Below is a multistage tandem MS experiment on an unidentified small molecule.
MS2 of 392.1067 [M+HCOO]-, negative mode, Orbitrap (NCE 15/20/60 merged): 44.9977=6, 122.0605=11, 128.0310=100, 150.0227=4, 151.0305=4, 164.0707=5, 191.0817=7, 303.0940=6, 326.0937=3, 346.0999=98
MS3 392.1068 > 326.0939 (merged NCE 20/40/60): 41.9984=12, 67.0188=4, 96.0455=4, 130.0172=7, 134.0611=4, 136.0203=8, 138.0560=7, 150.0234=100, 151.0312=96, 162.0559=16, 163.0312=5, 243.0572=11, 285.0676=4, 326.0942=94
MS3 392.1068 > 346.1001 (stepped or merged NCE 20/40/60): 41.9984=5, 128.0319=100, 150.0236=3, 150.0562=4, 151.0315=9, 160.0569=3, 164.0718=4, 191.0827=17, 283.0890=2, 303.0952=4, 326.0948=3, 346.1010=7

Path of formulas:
C18H16F2N3O5- -(CH3FO2)-> C17H13FN3O3-
C18H16F2N3O5- -(CH2O2)-> C17H14F2N3O3-
Question: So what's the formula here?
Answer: C17H15F2N3O3
Question: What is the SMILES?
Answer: Cc1noc(C)c1-c1ccc(CNC(=O)Nc2c(F)cccc2F)o1
